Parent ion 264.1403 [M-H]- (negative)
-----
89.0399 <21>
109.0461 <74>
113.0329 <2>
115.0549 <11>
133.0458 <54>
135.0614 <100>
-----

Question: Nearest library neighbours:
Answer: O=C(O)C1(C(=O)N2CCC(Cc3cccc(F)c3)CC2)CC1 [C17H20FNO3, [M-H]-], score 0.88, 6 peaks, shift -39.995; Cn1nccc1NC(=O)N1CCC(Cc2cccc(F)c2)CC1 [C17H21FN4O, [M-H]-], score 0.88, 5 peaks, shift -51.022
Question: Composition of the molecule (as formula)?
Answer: C15H20FNO2
Question: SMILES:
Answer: O=C(O)CCN1CCC(Cc2cccc(F)c2)CC1
Question: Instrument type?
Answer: Bruker timsTOF Pro 2
Question: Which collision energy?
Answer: 60 eV
Question: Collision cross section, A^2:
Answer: 171.3
